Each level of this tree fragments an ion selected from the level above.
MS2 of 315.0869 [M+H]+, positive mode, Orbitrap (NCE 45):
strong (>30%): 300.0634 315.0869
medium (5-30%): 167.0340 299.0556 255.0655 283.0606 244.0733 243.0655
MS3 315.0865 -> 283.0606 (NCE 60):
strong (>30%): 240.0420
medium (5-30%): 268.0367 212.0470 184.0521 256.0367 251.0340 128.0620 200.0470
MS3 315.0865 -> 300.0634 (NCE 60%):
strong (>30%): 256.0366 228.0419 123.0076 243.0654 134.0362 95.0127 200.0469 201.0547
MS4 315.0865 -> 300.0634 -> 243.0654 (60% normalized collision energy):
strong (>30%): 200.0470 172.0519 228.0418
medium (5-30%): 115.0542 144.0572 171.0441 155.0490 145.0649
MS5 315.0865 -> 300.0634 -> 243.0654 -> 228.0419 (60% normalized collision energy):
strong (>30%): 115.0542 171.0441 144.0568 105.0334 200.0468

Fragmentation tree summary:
C17H15O6+ -(CH4O)-> C16H11O5+
C17H15O6+ -(CH3)-> C16H12O6+ -(C2HO2)-> C14H11O4+ -(CH3)-> C13H8O4+
Which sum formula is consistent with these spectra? C17H14O6
Deduced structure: COc1ccc(-c2coc3cc(O)c(OC)cc3c2=O)cc1O
Name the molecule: Odoratin
